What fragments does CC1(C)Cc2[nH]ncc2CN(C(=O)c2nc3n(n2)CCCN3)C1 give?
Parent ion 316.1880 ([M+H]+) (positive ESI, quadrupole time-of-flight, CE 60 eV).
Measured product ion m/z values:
peak_mz	int	ion
80.0497	5	C5H6N+
93.0578	3	C6H7N+
94.0655	4	C6H8N+
95.0615	17	C5H7N2+
106.0662	4	C7H8N+
107.0688	10
108.0808	3	C7H10N+
109.0771	9	C6H9N2+
119.0610	7	C7H7N2+
121.0767	4	C7H9N2+
123.0311	38	C4H3N4O+
133.0769	11	C8H9N2+
134.0838	6	C8H10N2+
149.1083	22	C9H13N2+
151.0623	100	C6H7N4O+
169.0724	4
CCS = 173.1
